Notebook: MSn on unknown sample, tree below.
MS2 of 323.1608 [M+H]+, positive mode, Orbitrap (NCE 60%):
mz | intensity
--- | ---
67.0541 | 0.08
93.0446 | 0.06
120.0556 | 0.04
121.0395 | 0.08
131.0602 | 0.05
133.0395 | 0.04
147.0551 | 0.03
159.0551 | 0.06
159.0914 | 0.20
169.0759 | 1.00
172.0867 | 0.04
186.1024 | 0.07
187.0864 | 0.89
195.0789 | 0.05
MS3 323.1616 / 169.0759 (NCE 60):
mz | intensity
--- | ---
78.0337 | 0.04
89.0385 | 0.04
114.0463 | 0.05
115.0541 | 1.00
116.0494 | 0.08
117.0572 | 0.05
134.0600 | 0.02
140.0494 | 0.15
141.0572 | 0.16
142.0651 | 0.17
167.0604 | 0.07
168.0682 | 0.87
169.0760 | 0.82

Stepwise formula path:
C17H19N6O+, minus C6H10N4O gives C11H9N2+
Molecular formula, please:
C17H18N6O
Name:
4-(4-{[1,2,4]triazolo[4,3-a]pyridin-3-yl}piperidin-1-yl)pyridine-3-carboxamide
Structure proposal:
NC(=O)c1cnccc1N1CCC(c2nnc3ccccn23)CC1
